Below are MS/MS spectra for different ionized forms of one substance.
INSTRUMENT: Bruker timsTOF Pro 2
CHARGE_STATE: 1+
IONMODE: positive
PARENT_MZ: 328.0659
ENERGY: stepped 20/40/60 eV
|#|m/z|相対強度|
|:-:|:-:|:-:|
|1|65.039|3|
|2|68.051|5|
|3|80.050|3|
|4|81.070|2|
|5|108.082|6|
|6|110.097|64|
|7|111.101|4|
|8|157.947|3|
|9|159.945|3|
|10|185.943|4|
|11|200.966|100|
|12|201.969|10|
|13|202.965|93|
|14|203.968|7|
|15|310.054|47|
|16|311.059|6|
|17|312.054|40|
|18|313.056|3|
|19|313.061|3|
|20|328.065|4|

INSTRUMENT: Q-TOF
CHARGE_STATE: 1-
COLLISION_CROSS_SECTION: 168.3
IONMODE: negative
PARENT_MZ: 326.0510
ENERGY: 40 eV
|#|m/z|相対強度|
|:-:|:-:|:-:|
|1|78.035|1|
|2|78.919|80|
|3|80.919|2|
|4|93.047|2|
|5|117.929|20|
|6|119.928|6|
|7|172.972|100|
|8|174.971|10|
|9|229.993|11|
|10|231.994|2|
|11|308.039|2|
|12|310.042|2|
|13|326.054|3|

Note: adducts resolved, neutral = 327.0586 from 328.0659 as [M+H]+; 327.0583 from 326.0510 as [M-H]-.
FORMULA	C13H18BrN3O2
FRAGMENTS	from the [M+H]+ precursor, 310.054 C13H17BrN3O+; 200.966 C6H6BrN2O+; 110.097 C7H12N+; 108.082 C7H10N+; 68.051 C4H6N+
NAME	1-(4-bromo-3-ethyl-1H-pyrazole-5-carbonyl)-3-cyclopropylpyrrolidin-3-ol
SMILES	CCc1n[nH]c(C(=O)N2CCC(O)(C3CC3)C2)c1Br
